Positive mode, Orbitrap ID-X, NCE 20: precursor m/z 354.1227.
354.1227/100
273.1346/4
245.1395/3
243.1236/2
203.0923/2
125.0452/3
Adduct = [M+H]+
Formula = C14H19N5O4S
Rdbe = 8
Smiles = COc1cc(C(C)C)c(Oc2cnc(N)nc2N)cc1S(N)(=O)=O
Name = Gefapixant
